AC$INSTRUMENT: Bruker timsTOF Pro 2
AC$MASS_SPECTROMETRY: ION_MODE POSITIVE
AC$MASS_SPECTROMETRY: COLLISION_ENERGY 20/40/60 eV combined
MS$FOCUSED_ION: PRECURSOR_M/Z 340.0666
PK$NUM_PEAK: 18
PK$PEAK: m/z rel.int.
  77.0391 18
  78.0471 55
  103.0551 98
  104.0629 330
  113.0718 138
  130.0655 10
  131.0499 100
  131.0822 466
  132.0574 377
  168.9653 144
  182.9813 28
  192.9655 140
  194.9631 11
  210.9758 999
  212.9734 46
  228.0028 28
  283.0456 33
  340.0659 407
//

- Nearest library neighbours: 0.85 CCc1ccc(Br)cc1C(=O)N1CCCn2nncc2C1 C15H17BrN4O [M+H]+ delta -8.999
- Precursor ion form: [M+H]+
- Deduce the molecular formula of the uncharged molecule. C14H18BrN3O2
- Interpreted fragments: 210.9758 C9H8BrO+; 192.9655 C9H6Br+; 168.9653 C7H6Br+; 113.0718 C5H9N2O+; 104.0629 C8H8+
- Which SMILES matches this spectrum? CCc1ccc(Br)cc1C(=O)N1CC(NC(=O)NC)C1
- Annotated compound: 1-[1-(5-bromo-2-ethylbenzoyl)azetidin-3-yl]-3-methylurea
